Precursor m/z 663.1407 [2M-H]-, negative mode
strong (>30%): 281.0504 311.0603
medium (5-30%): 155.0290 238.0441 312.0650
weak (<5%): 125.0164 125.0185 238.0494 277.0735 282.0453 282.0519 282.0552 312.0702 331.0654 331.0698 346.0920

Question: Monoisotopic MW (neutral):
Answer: 332.0743
Question: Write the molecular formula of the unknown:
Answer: C15H13FN4O2S
Question: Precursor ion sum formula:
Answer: C30H25F2N8O4S2-
Question: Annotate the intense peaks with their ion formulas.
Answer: 281.0504 C14H9N4OS-, 155.0290 C6H7N2OS-
Question: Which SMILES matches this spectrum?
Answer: N#Cc1ccc(F)c(CNC(=O)Nc2nc3c(s2)COCC3)c1
Question: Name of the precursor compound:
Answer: 1-[(5-cyano-2-fluorophenyl)methyl]-3-{4H,6H,7H-pyrano[4,3-d][1,3]thiazol-2-yl}urea
Question: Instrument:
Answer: Bruker timsTOF Pro 2
Question: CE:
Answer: 40 eV
Question: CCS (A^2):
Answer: 254.9
